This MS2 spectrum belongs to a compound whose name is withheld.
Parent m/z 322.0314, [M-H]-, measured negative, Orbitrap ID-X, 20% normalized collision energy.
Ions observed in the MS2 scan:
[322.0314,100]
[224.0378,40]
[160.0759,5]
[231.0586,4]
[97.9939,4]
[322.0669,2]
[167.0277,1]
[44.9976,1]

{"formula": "C13H13N3O3S2", "smiles": "O=C(Nc1ccc(S(=O)(=O)Nc2nccs2)cc1)C1CC1"}
